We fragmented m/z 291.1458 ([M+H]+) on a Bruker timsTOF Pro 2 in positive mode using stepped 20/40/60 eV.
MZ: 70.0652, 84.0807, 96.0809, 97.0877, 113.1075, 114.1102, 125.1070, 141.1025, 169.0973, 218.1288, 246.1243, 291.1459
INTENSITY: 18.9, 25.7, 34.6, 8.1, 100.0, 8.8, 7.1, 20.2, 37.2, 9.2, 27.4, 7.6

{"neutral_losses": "CH3NO (formamide (or NH3 + CO)) to 246.1243", "formula": "C14H18N4O3", "smiles": "Cc1ccc(-c2noc(CN3CCCCC(N)C3=O)n2)o1"}
